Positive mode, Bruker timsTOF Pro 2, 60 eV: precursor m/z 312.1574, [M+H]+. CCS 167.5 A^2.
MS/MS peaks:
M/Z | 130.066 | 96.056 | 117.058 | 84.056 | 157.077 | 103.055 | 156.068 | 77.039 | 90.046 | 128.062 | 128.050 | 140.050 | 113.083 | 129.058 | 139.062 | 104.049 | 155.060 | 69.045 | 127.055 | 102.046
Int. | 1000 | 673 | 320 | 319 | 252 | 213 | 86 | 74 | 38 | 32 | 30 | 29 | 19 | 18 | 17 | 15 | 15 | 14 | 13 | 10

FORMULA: C15H17N7O
SMILES: Cn1ncnc1CNC(=O)NCc1ccccc1-n1cccn1
